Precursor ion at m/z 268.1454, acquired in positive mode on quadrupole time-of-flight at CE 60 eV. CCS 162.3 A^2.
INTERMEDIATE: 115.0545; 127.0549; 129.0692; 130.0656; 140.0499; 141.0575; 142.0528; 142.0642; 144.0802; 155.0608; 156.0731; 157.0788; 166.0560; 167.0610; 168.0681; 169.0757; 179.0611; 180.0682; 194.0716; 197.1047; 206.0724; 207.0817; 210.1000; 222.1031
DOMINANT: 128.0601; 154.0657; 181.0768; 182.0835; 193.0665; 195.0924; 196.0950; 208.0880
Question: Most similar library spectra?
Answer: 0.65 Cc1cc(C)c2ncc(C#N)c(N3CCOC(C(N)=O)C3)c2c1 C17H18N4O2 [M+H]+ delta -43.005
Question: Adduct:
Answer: [M+H]+
Question: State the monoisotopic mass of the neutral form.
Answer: 267.1372
Question: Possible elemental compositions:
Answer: C8H19ClFN7 (+2.5 ppm), C16H17N3O (+3.6 ppm), C11H23FNO3P (-6.9 ppm), C12H23ClFNO2 (-7.5 ppm); 12 CHNOPSFCl formulas within 10 ppm
Question: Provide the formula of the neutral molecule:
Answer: C16H17N3O
Question: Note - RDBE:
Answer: 10
Question: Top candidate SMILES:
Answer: Cc1cc(C)c2ncc(C#N)c(N3CCOCC3)c2c1
